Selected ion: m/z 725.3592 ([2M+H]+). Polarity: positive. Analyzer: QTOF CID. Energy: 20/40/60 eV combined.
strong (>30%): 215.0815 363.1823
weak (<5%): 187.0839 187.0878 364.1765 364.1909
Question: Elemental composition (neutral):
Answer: C21H22N4O2
Question: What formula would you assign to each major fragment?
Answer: 363.1823 C21H23N4O2+, 215.0815 C12H11N2O2+
Question: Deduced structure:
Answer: COc1ccccc1-c1nn(C)cc1C(=O)N1CCN(C)c2ccccc21
